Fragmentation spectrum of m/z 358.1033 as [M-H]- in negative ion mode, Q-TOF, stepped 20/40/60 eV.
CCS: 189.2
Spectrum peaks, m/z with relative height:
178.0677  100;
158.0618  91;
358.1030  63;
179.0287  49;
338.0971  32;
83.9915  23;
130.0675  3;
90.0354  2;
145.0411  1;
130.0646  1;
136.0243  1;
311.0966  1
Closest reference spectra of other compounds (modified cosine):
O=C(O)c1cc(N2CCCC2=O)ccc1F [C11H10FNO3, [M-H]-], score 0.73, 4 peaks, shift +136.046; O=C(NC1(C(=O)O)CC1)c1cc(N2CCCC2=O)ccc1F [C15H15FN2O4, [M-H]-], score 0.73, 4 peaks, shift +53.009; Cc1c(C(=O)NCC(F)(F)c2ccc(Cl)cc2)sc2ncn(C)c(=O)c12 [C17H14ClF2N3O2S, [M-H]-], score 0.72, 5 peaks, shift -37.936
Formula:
C18H18FN3O2S
Annotated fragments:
338.0971 C18H16N3O2S-; 179.0287 C8H7N2OS-; 178.0677 C10H9FNO-; 83.9915 C3H2NS-
Resolved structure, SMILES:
O=C(NC(c1nccs1)C1CC1)c1cc(N2CCCC2=O)ccc1F
